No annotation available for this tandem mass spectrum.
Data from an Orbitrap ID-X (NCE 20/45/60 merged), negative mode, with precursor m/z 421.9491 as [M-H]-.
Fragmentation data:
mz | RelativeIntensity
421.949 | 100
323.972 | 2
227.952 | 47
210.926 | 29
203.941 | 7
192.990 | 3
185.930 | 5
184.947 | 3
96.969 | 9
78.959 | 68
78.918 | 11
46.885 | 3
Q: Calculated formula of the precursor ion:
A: C10H10BrN5O7P-
Q: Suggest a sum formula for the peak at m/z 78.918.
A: Br-
Q: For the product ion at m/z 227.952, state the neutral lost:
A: C5H7O6P
Q: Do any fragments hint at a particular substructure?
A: 96.969 = dihydrogen phosphate; 78.959 = metaphosphate; 78.918 = bromide
Q: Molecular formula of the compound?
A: C10H11BrN5O7P
Q: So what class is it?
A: Purine nucleotides / Cyclic purine nucleotides
Q: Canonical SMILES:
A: Nc1nc(=O)c2nc(Br)n(C3OC4COP(=O)(O)OC4C3O)c2[nH]1
